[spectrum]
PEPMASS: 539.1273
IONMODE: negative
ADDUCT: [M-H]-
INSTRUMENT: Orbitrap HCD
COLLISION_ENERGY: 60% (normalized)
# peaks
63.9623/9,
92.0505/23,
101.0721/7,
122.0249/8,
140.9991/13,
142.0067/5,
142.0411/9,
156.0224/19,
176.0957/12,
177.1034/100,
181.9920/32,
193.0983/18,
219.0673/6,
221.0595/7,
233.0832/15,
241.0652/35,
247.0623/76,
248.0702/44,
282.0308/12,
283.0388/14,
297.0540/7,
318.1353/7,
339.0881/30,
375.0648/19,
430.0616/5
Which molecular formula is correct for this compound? C25H25ClN6O4S. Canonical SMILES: c1cc(OC)cc(Nc2nc3ccccc3nc2NS(=O)(=O)c2cccc(NC(=O)C(C)(C)N)c2)c1Cl. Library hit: Pilaralisib.
